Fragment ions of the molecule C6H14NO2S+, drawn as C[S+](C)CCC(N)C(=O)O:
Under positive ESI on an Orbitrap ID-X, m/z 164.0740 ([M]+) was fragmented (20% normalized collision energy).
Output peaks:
mass_to_charge 56.049 | abundance 44; mass_to_charge 74.023 | abundance 13; mass_to_charge 74.060 | abundance 22; mass_to_charge 84.044 | abundance 6; mass_to_charge 102.055 | abundance 100
